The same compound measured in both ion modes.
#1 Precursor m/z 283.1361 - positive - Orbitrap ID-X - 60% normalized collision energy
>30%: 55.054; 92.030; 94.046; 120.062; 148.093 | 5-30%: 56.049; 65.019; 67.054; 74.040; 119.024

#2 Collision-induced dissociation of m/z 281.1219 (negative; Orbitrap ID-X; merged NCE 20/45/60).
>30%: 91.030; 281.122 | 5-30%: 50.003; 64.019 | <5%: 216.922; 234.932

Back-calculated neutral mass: 282.1288 from 283.1361 as [M+H]+, 282.1292 from 281.1219 as [M-H]-.
{"formula": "C13H16F2N4O", "fragments": "from the [M-H]- precursor, 91.030 C5H3N2-; 64.019 C4H2N-; 50.003 C3N-", "smiles": "N#Cc1ccc(C(=O)NC2CCN(CC(F)F)CC2)[nH]1"}
